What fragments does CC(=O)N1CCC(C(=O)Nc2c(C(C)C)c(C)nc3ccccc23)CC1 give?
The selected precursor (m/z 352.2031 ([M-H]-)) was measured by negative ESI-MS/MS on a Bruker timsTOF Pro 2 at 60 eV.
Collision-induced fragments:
big peaks (> 30 %): 199.124
mid-size peaks (5–30 %): 157.077, 183.091, 247.122, 310.192
small peaks (≤ 5 %): 117.045, 197.110, 209.071, 211.088, 231.094, 232.100, 290.169
